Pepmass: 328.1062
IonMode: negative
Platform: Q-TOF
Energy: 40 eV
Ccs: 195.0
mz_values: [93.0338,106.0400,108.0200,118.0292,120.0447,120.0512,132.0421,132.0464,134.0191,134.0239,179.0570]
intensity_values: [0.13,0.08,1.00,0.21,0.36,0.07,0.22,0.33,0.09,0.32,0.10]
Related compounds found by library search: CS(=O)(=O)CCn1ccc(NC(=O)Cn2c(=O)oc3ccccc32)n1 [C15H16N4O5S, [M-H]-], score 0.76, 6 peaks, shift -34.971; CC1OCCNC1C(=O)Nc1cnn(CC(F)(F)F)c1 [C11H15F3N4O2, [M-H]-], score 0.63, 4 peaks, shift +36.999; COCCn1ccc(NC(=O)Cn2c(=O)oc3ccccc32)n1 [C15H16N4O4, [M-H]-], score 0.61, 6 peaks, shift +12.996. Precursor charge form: [M-H]-. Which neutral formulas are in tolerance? C15H21ClFN3S (+1.8 ppm), C15H15N5O4 (+3.3 ppm), C15H15F4N3O (-5.0 ppm), C14H19NO8 (+7.3 ppm), C12H17ClFN7O (-9.8 ppm); 54 CHNOPSFCl formulas within 10 ppm. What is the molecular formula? C15H15N5O4. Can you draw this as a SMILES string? NC(=O)CCn1ccc(NC(=O)Cn2c(=O)oc3ccccc32)n1. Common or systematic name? 3-{3-[2-(2-oxo-2,3-dihydro-1,3-benzoxazol-3-yl)acetamido]-1H-pyrazol-1-yl}propanamide.
